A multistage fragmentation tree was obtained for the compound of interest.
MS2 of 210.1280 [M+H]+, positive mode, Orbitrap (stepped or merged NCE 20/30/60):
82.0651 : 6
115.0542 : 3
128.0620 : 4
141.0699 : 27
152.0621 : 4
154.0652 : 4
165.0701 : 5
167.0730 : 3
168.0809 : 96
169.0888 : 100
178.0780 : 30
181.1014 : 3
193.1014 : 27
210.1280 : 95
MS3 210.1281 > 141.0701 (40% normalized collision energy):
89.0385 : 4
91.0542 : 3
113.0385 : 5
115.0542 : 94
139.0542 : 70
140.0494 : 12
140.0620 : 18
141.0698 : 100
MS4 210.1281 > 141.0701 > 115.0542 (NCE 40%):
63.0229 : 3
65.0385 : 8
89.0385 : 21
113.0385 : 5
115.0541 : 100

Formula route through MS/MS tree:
C15H16N+ -(C4H7N)-> C11H9+ -(C2H2)-> C9H7+
formula	C15H15N
smiles	c1ccc2cc(C34CNCC3C4)ccc2c1
name	Centanafadine
